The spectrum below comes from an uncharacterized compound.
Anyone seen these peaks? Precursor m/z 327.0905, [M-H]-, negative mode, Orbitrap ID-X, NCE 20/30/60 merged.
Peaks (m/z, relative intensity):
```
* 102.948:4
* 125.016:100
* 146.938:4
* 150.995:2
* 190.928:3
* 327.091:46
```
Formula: C18H17ClN2O2
Smiles: CC(=O)N1CCc2ccc(NC(=O)Cc3ccc(Cl)cc3)cc21
